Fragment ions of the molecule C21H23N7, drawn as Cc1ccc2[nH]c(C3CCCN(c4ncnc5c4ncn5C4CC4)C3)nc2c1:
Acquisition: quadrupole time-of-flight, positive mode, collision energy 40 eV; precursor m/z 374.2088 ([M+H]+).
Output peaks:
173.108 5
176.094 6
183.093 3
184.100 10
199.124 100
242.141 35
374.210 2
CCS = 192.2
